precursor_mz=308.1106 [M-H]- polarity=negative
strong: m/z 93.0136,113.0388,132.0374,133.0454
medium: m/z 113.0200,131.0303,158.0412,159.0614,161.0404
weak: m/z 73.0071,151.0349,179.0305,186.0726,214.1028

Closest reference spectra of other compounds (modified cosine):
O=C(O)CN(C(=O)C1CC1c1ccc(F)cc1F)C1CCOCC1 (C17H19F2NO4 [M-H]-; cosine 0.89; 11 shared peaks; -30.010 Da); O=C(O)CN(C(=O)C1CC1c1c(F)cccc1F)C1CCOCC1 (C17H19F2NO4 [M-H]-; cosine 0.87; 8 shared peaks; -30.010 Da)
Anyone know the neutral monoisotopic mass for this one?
309.1176
Formulas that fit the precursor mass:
C16H17F2NO3 (+0.7 ppm), C9H17F2N7OS (-1.5 ppm), C11H15N7O4 (-2.2 ppm), C14H14F3N5 (-7.3 ppm), C12H13F2N7O (+9.4 ppm); 32 CHNOPSFCl formulas within 10 ppm
Deduce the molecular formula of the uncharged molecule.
C16H17F2NO3
Exercise: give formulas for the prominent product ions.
161.0404 C10H6FO-, 158.0412 C10H5FN-, 133.0454 C9H6F-, 132.0374 C9H5F-, 131.0303 C9H4F-, 113.0388 C9H5-, 113.0200 C6H3F2-, 93.0136 C6H2F-
Suggested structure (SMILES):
N1(C(=O)C2CC2c2ccc(F)cc2F)CCCCC1C(=O)O
MS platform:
Bruker timsTOF Pro 2
Collision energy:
60 eV
CCS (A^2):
171.0
